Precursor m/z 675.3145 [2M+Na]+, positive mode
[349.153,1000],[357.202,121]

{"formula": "C19H22N2O3", "fragments": "349.153 C19H22N2NaO3+", "instrument": "Bruker timsTOF Pro 2", "collision_energy": "20/40/60 eV combined", "ccs": "277.7"}
